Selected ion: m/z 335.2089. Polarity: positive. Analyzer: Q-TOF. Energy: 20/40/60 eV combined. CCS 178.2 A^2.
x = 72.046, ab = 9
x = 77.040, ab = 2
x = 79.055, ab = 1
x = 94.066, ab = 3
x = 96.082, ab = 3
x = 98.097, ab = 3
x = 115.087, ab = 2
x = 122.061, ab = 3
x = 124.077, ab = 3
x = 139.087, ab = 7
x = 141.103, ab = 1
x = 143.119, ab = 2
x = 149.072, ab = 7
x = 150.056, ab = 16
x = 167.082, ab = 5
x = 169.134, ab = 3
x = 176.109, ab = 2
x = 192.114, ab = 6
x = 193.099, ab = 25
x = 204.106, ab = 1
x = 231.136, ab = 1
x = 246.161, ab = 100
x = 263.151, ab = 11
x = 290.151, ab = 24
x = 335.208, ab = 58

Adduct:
[M+H]+
Exact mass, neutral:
334.2005
Formulas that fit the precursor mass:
C14H27FN4O4 (0.0 ppm), C17H26N4O3 (+3.4 ppm), C15H28F2N4S (+4.0 ppm), C17H34O2S2 (+4.8 ppm), C12H26F4N4O2 (+7.3 ppm); 20 CHNOPSFCl formulas within 10 ppm
Which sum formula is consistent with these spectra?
C17H26N4O3
Deduce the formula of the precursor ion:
C17H27N4O3+
Identify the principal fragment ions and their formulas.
290.151 C15H20N3O3+; 263.151 C13H19N4O2+; 246.161 C14H20N3O+; 193.099 C10H13N2O2+; 150.056 C8H8NO2+; 149.072 C8H9N2O+; 139.087 C7H11N2O+; 72.046 C3H6NO+
Functional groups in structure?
amide, urea, piperazine
Compound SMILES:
CN(C)C(=O)N1CCN(C(=O)c2noc3c2CCCC3)C(C)(C)C1
